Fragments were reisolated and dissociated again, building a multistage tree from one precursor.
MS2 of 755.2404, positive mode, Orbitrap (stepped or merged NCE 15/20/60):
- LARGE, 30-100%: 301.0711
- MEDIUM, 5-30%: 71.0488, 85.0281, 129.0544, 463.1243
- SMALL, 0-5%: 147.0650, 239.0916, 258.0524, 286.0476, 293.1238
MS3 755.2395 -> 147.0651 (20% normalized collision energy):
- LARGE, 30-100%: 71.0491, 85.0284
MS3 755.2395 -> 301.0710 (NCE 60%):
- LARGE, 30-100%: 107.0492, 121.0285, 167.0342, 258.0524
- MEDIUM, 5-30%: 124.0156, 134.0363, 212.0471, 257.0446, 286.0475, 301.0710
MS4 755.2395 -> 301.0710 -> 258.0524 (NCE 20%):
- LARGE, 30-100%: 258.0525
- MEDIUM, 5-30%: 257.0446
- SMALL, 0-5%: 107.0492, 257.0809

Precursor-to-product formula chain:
C34H43O19+ -(C28H32O15)-> C6H11O4+
C34H43O19+ -(C18H30O13)-> C16H13O6+ -(C2H3O)-> C14H10O5+
1. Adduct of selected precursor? [M+H]+
2. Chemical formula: C34H42O19
3. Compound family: Flavonoid glycosides
4. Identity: Oxytroflavoside G
5. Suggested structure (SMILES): COc1cc(O)c2c(=O)c(OC3OC(COC4OC(C)C(O)C(O)C4O)C(O)C(O)C3OC3OC(C)C(O)C(O)C3O)c(-c3ccc(O)cc3)oc2c1
6. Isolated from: Oxytropis falcata
